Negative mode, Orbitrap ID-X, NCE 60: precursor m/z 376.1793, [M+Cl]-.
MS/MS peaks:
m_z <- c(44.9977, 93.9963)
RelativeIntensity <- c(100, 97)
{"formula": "C20H27N3O2", "smiles": "c1cccc2c1CC(C)(CNC(=O)N1CC(=O)NC3CCCCC31)C2"}
